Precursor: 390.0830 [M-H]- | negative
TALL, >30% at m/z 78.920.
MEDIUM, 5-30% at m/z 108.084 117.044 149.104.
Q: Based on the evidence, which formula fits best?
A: C18H22BrN3O2
Q: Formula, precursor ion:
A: C18H21BrN3O2-
Q: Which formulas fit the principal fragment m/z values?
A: 78.920 Br-
Q: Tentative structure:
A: CC(C)n1cc(C2OCCC2C(=O)NCc2ccc(Br)cc2)cn1
Q: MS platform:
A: Bruker timsTOF Pro 2
Q: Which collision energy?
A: 60 eV
Q: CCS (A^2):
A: 188.2
